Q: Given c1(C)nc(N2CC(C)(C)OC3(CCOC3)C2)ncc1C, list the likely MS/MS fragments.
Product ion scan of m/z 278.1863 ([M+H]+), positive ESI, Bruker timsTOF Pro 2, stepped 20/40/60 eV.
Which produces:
strong (>30%): 278.1876 [C15H24N3O2+] 136.0874 [C7H10N3+]
medium (5-30%): 190.1344 [C11H16N3+] 260.1761 [C15H22N3O+] 178.1342 [C10H16N3+] 162.1029 [C9H12N3+] 107.0609 [C6H7N2+] 206.1293 [C11H16N3O+] 176.1186 [C10H14N3+] 192.1500 [C11H18N3+] 124.0874 [C6H10N3+] 83.0503 [C5H7O+] 174.1031 [C10H12N3+] 161.0983 148.0877 [C8H10N3+]
weak (<5%): 80.0503 [C5H6N+] 175.1103 160.0900 188.1185 [C11H14N3+] 150.1032 [C8H12N3+]
Ion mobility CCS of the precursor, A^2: 166.4
